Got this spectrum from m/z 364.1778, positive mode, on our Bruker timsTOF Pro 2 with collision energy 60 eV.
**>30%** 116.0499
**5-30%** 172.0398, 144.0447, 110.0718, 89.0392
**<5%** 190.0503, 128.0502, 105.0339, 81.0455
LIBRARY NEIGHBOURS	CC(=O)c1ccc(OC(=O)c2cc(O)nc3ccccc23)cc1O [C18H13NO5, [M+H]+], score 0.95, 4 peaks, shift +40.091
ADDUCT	[M+H]+
NEUTRAL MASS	363.1695
FORMULA	C20H21N5O2
FRAGMENTS	172.0398 C10H6NO2+, 144.0447 C9H6NO+, 116.0499 C8H6N+, 110.0718 C5H8N3+
GROUPS	amide, benzene ring, piperidine
SMILES	c1ccnnc1N(C)C1CCN(C(=O)c2coc(-c3ccccc3)n2)CC1
